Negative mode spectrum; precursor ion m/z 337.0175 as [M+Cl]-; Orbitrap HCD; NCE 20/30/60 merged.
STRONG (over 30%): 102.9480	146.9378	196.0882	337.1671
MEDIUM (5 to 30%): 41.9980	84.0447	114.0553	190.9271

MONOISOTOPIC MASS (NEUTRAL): 302.0492. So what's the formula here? C12H15ClN2O3S. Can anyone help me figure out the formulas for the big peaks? 41.9980 CNO-. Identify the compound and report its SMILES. CCC(=O)Nc1ccc(Cl)c(N2CCCS2(=O)=O)c1.
